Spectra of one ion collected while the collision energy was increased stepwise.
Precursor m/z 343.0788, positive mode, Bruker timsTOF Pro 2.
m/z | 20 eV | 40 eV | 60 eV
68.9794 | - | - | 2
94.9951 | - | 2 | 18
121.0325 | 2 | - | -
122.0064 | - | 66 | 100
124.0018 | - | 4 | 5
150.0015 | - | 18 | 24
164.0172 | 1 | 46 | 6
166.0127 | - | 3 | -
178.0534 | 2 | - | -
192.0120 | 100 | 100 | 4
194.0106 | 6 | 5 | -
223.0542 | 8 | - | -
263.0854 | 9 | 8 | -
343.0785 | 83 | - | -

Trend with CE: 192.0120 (C9H6NO2S+) dominant early, 122.0064 (C6H4NS+) dominant late.
ADDUCT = [M+H]+
FRAGMENTS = 192.0120 C9H6NO2S+, 164.0172 C8H6NOS+, 150.0015 C7H4NOS+, 122.0064 C6H4NS+
FORMULA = C14H18N2O4S2
SMILES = Cc1oc(-c2cccs2)nc1C(=O)N(C)C(C)CS(C)(=O)=O
NAME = N-(1-methanesulfonylpropan-2-yl)-N,5-dimethyl-2-(thiophen-2-yl)-1,3-oxazole-4-carboxamide
